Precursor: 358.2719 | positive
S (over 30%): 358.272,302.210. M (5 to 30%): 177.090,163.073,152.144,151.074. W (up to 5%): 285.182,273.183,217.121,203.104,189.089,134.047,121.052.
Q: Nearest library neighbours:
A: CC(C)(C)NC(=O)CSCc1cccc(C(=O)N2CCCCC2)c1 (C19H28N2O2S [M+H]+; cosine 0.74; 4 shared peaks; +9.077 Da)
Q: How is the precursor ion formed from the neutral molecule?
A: [M+H]+
Q: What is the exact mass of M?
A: 357.2641
Q: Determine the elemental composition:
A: C19H31N7
Q: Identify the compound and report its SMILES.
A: CC(C)(C)n1ncc2c(N)nc(N3CCCC(C4CCCNC4)C3)nc21
Q: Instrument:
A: Bruker timsTOF Pro 2
Q: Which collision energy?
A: stepped 20/40/60 eV
Q: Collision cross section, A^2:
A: 189.5
